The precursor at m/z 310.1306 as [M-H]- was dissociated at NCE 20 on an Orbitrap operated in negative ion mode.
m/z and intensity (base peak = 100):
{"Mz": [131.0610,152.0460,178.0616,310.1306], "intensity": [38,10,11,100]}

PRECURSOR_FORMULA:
C16H16N5O2-
Which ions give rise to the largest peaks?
178.0616 C8H8N3O2-, 152.0460 C6H6N3O2-, 131.0610 C8H7N2-
Chemical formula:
C16H17N5O2
Degrees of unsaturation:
11
Functional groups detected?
benzene ring; imidazole; pyrimidine
Top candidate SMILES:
Cc1nc2ccccc2n1C1CN(c2cc(=O)n(C)c(=O)[nH]2)C1
